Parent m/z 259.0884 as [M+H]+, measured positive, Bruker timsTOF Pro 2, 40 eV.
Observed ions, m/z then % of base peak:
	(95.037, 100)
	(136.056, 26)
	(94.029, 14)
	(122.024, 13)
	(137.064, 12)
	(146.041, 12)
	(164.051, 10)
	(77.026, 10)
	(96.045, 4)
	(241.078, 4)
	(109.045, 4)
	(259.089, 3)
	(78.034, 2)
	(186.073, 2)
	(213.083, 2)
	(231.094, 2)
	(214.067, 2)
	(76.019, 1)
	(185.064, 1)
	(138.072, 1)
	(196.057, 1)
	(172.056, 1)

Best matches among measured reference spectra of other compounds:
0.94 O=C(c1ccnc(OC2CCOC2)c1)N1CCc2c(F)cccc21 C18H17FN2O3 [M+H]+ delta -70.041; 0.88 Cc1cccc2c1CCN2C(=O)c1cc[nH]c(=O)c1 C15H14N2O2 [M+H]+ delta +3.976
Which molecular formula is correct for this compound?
C14H11FN2O2
Putative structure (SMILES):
C(=O)(c1cc[nH]c(=O)c1)N1CCc2ccc(F)cc21
